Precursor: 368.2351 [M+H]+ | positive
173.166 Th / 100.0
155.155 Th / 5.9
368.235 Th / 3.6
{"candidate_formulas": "C19H30FN3O3 (+1.9 ppm), C18H35ClFNO3 (-3.1 ppm), C14H28F3N7O (-8.0 ppm); 32 CHNOPSFCl formulas within 10 ppm", "formula": "C19H30FN3O3", "smiles": "COc1ccc(CCNC(=O)N2CCN(CC(C)(C)O)CC2C)cc1F", "name": "N-[2-(3-fluoro-4-methoxyphenyl)ethyl]-4-(2-hydroxy-2-methylpropyl)-2-methylpiperazine-1-carboxamide", "instrument": "Bruker timsTOF Pro 2", "collision_energy": "20 eV", "ccs": "179.0"}
